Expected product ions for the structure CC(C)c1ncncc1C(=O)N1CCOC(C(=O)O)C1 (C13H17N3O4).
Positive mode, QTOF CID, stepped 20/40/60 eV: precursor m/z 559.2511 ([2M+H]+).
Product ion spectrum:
large (> 30 %)	280.130 [C13H18N3O4+]
medium (5–30 %)	149.071 [C8H9N2O+]	151.086 [C8H11N2O+]
CCS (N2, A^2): 227.4
